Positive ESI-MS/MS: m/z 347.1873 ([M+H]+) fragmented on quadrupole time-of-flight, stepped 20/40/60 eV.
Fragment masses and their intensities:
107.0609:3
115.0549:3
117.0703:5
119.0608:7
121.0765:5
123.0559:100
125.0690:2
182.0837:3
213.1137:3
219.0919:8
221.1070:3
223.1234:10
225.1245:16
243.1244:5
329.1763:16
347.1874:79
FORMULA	C21H22N4O
SMILES	Cc1[nH]nc(C(=O)Nc2ccccc2N2CCc3ccccc3C2)c1C
